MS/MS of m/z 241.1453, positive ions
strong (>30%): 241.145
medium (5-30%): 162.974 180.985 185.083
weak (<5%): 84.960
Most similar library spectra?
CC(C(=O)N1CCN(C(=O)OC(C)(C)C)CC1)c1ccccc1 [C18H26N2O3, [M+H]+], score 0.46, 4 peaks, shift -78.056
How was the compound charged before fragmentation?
[M+H]+
Formula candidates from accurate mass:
C14H16N4 (+2.2 ppm), C11H17FN4O (-2.6 ppm), C10H21FO5 (+3.0 ppm), C6H20N6O2S (+4.9 ppm)
Molecular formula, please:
C14H16N4
Name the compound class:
Quinolines and derivatives / Imidazoquinolines
Key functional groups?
benzene ring; pyridine; imidazole
What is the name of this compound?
Imiquimod
Any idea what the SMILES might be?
CC(C)Cn1cnc2c(N)nc3ccccc3c21
Which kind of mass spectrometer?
Orbitrap ID-X
Which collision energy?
20% (normalized)
